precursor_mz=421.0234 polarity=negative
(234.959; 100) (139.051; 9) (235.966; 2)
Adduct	[M+HCOO]-
Candidate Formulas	C9H7F3N10S2 (+0.9 ppm), C15H12ClF3N2O2S (-2.2 ppm), C9H15Cl2FN6O3S (-9.4 ppm), C12H10F2N4O6S (-9.9 ppm); 205 CHNOPSFCl formulas within 10 ppm
Formula	C15H12ClF3N2O2S
Groups	amide; benzene ring; pyrrolidine; thiophene; trifluoromethyl; aryl chloride
Smiles	NC(=O)C1CCN(C(=O)c2sc3cc(C(F)(F)F)ccc3c2Cl)C1
Instrument	Bruker timsTOF Pro 2
Collision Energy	40 eV
Ccs	189.7
